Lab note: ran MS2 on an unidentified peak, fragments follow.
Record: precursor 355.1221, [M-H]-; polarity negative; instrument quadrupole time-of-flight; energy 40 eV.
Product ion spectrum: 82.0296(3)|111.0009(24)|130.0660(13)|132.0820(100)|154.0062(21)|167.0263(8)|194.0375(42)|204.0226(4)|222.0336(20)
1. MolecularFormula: C20H21ClN2O2
2. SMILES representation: O=C(CCCNC(=O)c1ccc(Cl)cc1)Nc1ccc2c(c1)CCC2
